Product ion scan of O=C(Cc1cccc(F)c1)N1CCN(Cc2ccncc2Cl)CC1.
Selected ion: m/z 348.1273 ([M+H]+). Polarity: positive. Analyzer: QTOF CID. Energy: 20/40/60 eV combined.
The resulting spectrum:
```
m/z 85.0764 | ab 26
m/z 109.0453 | ab 100
m/z 114.0109 | ab 9
m/z 126.0111 | ab 20
m/z 169.0533 | ab 17
m/z 206.0979 | ab 11
m/z 212.0955 | ab 66
m/z 305.0853 | ab 15
m/z 348.1280 | ab 98
```
Ion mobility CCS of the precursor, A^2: 178.4
